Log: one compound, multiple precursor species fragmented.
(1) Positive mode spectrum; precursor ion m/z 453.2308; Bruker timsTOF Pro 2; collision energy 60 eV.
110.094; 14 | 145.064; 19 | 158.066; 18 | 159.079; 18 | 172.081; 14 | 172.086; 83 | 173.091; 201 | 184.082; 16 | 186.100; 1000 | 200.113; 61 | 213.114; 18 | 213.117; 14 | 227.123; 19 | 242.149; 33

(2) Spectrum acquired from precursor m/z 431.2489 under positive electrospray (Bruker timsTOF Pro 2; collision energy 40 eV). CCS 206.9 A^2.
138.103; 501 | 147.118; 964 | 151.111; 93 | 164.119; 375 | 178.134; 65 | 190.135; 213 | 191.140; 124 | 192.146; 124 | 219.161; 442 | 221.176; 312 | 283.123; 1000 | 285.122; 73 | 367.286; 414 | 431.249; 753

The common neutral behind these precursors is 430.2416 from 453.2308 as [M+Na]+; 430.2416 from 431.2489 as [M+H]+.
Question: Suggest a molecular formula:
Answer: C23H34N4O2S
Question: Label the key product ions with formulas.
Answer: from the [M+H]+ precursor, 283.123 C12H19N4O2S+, 219.161 C12H19N4+, 164.119 C9H14N3+, 147.118 C11H15+, 138.103 C7H12N3+
Question: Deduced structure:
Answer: Cc1c(C)c(C)c(S(=O)(=O)N2CCCC(c3nnc4n3CCCCC4)C2)c(C)c1C
Question: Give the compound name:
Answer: 1-(2,3,4,5,6-pentamethylbenzenesulfonyl)-3-{5H,6H,7H,8H,9H-[1,2,4]triazolo[4,3-a]azepin-3-yl}piperidine
